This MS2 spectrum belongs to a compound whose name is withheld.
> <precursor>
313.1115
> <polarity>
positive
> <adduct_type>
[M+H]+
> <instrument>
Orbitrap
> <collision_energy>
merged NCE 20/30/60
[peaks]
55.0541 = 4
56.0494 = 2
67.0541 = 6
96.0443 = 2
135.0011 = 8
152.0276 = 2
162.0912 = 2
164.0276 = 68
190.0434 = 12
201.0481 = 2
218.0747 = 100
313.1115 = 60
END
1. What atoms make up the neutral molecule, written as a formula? C16H16N4OS
2. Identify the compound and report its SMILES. c1ccc(OCC2CCN(c3ncnc4sccc34)C2)nc1
